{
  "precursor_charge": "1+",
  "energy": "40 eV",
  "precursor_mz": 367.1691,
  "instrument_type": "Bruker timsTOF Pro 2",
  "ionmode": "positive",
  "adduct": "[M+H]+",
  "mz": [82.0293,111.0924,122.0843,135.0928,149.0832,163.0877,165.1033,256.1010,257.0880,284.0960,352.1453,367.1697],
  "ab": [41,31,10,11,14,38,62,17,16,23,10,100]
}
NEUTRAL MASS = 366.1616
FORMULA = C16H20F2N6O2
NEUTRAL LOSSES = CH3 (a methyl radical) to 352.1453
SMILES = CC(C)(C)c1ncc(C(=O)N2CCn3c(nn(CC(F)F)c3=O)C2)cn1
